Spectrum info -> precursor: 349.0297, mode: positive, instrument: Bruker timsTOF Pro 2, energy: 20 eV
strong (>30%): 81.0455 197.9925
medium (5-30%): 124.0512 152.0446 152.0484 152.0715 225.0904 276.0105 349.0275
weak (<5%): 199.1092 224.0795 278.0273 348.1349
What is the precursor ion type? [M+H]+. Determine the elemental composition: C14H13BrN4O2. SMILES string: O=C(C(=O)NCc1cc[nH]n1)N1CCc2ccc(Br)cc21. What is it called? 2-(6-bromo-2,3-dihydro-1H-indol-1-yl)-2-oxo-N-[(1H-pyrazol-3-yl)methyl]acetamide.
